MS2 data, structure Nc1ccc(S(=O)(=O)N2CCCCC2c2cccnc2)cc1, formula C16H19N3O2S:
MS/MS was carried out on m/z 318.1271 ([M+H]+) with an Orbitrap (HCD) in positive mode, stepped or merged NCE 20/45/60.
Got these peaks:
80.0491	8	C5H6N+
106.0648	7	C7H8N+
120.0805	46	C8H10N+
133.0757	18	C8H9N2+
133.0883	9	C9H11N+
156.0111	9	C6H6NO2S+
162.1149	14	C10H14N2+
318.1269	100	C16H20N3O2S+
